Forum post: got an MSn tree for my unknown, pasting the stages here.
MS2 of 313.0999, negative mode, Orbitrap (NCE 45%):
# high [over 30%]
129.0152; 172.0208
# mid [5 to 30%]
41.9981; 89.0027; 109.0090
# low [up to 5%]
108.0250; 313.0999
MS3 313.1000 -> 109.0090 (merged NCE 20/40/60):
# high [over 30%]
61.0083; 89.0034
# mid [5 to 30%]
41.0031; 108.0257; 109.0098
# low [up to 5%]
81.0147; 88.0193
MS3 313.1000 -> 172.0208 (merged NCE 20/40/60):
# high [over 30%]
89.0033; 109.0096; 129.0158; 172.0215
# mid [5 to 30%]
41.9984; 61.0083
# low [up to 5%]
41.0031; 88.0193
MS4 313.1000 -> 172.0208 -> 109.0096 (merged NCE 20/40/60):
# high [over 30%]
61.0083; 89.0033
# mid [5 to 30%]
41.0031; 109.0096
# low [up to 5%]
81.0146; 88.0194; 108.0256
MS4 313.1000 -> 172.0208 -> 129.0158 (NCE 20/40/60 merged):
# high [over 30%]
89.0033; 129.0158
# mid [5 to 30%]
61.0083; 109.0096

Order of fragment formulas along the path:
C14H15F2N2O4- -(C8H13FN2O3)-> C6H2FO-
C14H15F2N2O4- -(C4H12FNO3)-> C10H3FNO- -(C4HN)-> C6H2FO-
How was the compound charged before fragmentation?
[M-H]-
Neutral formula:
C14H16F2N2O4
Molecular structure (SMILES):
O=C(NCCC(=O)N1CCOCC1)c1c(F)ccc(O)c1F
